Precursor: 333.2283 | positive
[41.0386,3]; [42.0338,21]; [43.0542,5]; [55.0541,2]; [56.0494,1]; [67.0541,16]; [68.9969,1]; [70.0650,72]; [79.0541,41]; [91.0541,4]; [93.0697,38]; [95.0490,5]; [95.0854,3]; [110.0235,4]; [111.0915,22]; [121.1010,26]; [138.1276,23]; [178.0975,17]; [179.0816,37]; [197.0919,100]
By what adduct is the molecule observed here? [M+H]+
Formulas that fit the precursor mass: C18H28N4O2 (-0.6 ppm), C18H36OS2 (+0.8 ppm), C13H29ClN8 (+2.0 ppm), C11H28N10S (-2.7 ppm), C17H32O6 (+3.4 ppm); 8 CHNOPSFCl formulas within 5 ppm
Formula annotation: C18H28N4O2
Write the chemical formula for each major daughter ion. 179.0816 C9H11N2O2+; 138.1276 C9H16N+; 121.1010 C9H13+; 111.0915 C6H11N2+; 93.0697 C7H9+; 79.0541 C6H7+; 70.0650 C4H8N+; 42.0338 C2H4N+
Sum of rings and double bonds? 7
Structure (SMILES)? Cc1nc(C(C)C)[nH]c(=O)c1C(=O)NC1C2CCCC1CC(N)C2
Instrument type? Orbitrap ID-X
Which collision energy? NCE 60
